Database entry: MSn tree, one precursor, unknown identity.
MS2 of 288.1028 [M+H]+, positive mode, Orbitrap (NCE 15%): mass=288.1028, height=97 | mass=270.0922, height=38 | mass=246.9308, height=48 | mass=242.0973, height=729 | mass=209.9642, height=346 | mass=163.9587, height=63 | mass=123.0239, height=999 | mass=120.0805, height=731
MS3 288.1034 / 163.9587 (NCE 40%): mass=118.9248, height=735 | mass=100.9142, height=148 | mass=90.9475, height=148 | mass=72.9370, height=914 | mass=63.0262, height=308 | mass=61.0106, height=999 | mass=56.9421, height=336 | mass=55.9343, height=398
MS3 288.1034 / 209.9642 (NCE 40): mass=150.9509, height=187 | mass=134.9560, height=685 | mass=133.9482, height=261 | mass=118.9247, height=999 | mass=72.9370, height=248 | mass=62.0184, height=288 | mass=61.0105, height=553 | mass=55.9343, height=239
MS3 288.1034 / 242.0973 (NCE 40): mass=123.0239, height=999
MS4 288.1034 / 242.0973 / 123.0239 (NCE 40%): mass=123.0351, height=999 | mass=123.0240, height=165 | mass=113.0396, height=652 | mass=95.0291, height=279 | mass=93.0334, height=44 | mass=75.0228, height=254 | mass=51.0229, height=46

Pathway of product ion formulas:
C16H15FNO3+, minus CH2O2 gives C15H13FNO+, minus C8H9N gives C7H4FO+
- Determine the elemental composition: C16H14FNO3
- Proposed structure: O=C(O)C(Cc1ccccc1)NC(=O)c1ccc(F)cc1
